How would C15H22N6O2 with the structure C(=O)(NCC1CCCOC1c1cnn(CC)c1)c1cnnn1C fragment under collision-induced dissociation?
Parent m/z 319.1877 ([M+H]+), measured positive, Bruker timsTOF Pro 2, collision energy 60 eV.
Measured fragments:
77.0399/33 [C6H5+]  79.0553/25 [C6H7+]  80.0511/35 [C5H6N+]  81.0459/84 [C4H5N2+]  82.0310/100 [C4H4NO+]  94.0664/73 [C6H8N+]  97.0658/39 [C6H9O+]  106.0659/17 [C7H8N+]  107.0614/33 [C6H7N2+]  109.0769/83 [C6H9N2+]  119.0609/32 [C7H7N2+]  121.0774/44 [C7H9N2+]  135.0924/28 [C8H11N2+]  139.0623/17 [C5H7N4O+]  149.1084/25 [C9H13N2+]
Ion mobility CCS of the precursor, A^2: 179.1
